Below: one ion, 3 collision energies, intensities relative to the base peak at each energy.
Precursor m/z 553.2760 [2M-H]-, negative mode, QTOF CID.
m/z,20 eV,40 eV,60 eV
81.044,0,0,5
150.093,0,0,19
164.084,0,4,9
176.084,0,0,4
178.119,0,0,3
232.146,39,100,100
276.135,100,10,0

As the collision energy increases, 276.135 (C14H18N3O3-) gives way to 232.146 (C13H18N3O-) as the dominant ion.
What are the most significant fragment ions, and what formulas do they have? 276.135 C14H18N3O3-; 232.146 C13H18N3O-; 150.093 C9H12NO-
What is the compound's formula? C14H19N3O3
2D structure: O=C(O)C(NC(=O)C1CCC=CCC1)c1ccnn1C
